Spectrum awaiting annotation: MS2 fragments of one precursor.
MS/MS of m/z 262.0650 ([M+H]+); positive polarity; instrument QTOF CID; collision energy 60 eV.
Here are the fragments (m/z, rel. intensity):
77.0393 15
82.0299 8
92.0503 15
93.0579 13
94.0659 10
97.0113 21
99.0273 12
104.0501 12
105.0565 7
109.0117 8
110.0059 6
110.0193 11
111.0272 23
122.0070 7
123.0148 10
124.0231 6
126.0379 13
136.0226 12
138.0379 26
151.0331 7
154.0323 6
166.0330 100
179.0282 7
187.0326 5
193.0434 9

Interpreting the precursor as [M+H]+ gives M = 262.0650 - 1.0073, i.e. 261.0577 Da.
Entry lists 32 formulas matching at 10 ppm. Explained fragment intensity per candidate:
C12H11N3O2S +2.0 ppm, 100%
C9H12FN3O3S -2.4 ppm, 100%
C10H16NO3PS -4.3 ppm, 100%
C11H16ClNO2S -5.0 ppm, 94%
C7H12ClN7S +5.3 ppm, 97%
Fragment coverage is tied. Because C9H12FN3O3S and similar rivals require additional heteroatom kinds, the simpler C12H11N3O2S is chosen (+2.0 ppm; RDBE 9).
Proposed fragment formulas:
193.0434 C9H9N2OS+, loss of C3H3NO
179.0282 C8H7N2OS+, loss of C4H5NO
151.0331 C7H7N2S+, loss of C5H5NO2
82.0299 C4H4NO+, loss of C8H8N2OS
Spectrum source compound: c12c(C)c(C)sc1nc(Cc1ccon1)[nH]c2=O, C12H11N3O2S.
